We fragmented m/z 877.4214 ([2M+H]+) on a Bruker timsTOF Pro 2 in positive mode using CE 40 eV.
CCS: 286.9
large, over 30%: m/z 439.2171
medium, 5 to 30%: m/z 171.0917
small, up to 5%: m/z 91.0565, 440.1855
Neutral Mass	438.2089
Formula	C24H30N4O2S
Fragments	171.0917 C11H11N2+
Groups	aniline nitrogen; sulfonamide; benzene ring; imidazole
Smiles	c1(NCc2nccn2Cc2ccccc2)cccc(S(=O)(=O)N(C)C2CCCCC2)c1
